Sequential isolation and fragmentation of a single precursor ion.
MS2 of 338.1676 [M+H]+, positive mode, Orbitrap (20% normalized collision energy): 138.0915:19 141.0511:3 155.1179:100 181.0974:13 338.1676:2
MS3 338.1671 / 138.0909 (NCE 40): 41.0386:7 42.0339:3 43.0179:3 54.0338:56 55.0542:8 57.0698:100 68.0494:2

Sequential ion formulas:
C17H22F2N3O2+, minus C9H10F2N2O gives C8H12NO+
formula: C17H21F2N3O2
smiles: CC(NC(=O)NCc1nc(C(C)(C)C)co1)c1cccc(F)c1F
